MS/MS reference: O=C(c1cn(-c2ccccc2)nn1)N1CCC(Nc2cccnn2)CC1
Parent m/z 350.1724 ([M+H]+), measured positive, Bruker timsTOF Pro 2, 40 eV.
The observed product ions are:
82.066 180
84.081 53
93.058 94
96.056 200
104.051 50
108.056 37
116.050 110
117.058 37
118.065 55
130.066 49
134.072 100
136.051 64
144.045 394
145.076 45
146.061 999
162.103 60
170.096 34
205.108 34
227.119 43
239.093 219
